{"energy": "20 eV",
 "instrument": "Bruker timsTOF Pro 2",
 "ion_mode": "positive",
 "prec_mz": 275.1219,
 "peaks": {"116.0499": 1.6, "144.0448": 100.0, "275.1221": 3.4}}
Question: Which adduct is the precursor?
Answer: [M+H]+
Question: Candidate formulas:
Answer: C7H20ClFN6S (+1.3 ppm), C15H18N2OS (+2.3 ppm), C10H13F3N6 (-2.8 ppm), C13H23O2PS (-3.7 ppm); 27 CHNOPSFCl formulas within 10 ppm
Question: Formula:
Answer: C15H18N2OS
Question: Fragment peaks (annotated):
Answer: 144.0448 C9H6NO+
Question: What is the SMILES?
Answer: CC1(C)CN(C(=O)c2ccc3[nH]ccc3c2)CCS1
